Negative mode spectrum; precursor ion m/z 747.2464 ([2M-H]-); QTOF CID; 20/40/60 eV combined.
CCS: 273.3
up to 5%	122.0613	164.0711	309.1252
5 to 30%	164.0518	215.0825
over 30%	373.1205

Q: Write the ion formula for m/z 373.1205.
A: C19H18FN2O5-
Q: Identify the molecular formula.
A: C19H19FN2O5
Q: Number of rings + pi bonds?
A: 11
Q: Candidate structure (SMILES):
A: Cc1oc(CNC(=O)CCN2C(=O)CCc3cc(F)ccc32)cc1C(=O)O
